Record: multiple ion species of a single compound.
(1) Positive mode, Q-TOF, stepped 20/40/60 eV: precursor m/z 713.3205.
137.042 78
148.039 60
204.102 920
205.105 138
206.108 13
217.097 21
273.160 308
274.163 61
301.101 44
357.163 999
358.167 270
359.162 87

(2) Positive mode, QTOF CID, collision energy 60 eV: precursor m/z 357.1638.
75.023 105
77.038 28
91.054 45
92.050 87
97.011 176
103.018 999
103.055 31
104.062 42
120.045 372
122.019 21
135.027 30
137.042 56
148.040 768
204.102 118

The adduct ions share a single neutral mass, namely 356.1566 from 713.3205 as [2M+H]+; 356.1565 from 357.1638 as [M+H]+.
Empirical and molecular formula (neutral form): C20H24N2O2S
Which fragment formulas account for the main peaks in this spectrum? from the [M+H]+ precursor, 204.102 C12H14NO2+; 148.040 C8H6NO2+; 120.045 C7H6NO+; 103.018 C7H3O+; 97.011 C5H5S+
Inferred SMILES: c1(C(=O)NC(C)(C)C)ccc(C(=O)N2CCCC2c2cccs2)cc1
Name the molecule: N-tert-butyl-4-[2-(thiophen-2-yl)pyrrolidine-1-carbonyl]benzamide
